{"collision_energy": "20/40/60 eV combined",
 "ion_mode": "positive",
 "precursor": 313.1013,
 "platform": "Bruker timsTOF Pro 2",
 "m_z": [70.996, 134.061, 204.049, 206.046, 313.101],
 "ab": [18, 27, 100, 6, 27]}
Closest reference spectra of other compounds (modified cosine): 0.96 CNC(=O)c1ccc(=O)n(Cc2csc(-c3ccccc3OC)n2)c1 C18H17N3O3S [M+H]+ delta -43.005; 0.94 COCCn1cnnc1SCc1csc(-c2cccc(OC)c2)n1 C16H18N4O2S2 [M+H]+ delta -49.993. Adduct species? [M+H]+. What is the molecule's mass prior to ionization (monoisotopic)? 312.0932. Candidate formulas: C11H22Cl2N4S (-0.6 ppm), C17H16N2O2S (+2.5 ppm), C11H19Cl2FN4O (+6.5 ppm), C11H18ClF5O2 (+7.9 ppm); 56 CHNOPSFCl formulas within 10 ppm. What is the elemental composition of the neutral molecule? C17H16N2O2S. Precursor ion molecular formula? C17H17N2O2S+. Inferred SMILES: COc1cccc(-c2nc(COc3ccc(C)cn3)cs2)c1.
